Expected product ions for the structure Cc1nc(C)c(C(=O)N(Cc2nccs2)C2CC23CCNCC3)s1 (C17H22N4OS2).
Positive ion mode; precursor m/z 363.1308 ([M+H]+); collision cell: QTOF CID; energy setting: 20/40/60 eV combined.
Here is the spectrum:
(70.9959, 11)
(98.0062, 3) (C4H4NS+)
(110.0969, 8) (C7H12N+)
(112.0220, 41) (C5H6NS+)
(140.0170, 100) (C6H6NOS+)
(254.0423, 7) (C10H12N3OS2+)
(278.1325, 2) (C14H20N3OS+)
(363.1314, 88) (C17H23N4OS2+)
